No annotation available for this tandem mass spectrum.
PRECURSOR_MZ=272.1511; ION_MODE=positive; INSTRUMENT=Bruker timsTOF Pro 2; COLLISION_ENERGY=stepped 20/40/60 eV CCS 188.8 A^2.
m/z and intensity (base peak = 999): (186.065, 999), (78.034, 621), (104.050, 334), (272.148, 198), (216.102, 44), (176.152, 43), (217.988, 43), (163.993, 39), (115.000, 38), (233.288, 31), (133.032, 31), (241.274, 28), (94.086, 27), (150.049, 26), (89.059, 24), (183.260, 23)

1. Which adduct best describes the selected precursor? [M+H]+
2. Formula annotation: C14H17N5O
3. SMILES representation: C1C(N)CCN1C(=O)c1ccc(-n2cncn2)c(C)c1
